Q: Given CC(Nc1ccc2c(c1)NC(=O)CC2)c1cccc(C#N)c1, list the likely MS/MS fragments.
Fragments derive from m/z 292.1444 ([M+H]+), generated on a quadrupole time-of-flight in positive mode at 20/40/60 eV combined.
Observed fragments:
77.040=0.11 103.055=0.30 104.050=0.06 109.077=0.12 121.077=0.18 130.066=0.62 145.077=0.06 161.072=0.07 162.079=0.11 163.087=1.00 250.135=0.17 292.146=0.06
